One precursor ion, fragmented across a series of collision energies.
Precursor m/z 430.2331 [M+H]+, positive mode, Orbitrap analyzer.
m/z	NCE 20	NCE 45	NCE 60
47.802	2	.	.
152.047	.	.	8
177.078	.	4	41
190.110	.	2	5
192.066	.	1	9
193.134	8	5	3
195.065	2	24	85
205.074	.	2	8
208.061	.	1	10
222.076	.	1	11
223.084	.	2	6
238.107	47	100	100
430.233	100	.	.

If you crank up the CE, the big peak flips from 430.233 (C23H32N3O5+) to 238.107 (C12H16NO4+).
{"formula": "C23H31N3O5", "smiles": "COc1ccccc1N1CCN(CCNC(=O)c2cc(OC)c(OC)c(OC)c2)CC1"}
